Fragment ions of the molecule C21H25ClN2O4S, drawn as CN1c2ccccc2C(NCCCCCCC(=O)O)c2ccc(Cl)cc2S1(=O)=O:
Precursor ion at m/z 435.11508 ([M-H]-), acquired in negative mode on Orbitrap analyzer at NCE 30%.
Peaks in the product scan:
**minor (<5%)** 97.06572 [C6H9O-]	106.06590 [C7H8N-]	125.06056 [C7H9O2-]	133.07689 [C8H9N2-]	215.15471 [C14H19N2-]	230.07381 [C14H13ClN-]	240.04248	243.06894 [C14H12ClN2-]	245.08469 [C14H14ClN2-]	262.10760	275.02274	335.17578 [C21H23N2O2-]
**intermediate (5-30%)** 89.02415	124.07658 [C7H10NO-]	131.06123 [C8H7N2-]	140.07143	142.08711 [C7H12NO2-]	144.10277 [C7H14NO2-]	226.04237 [C14H9ClN-]
**dominant (>30%)** 371.15207 [C21H24ClN2O2-]
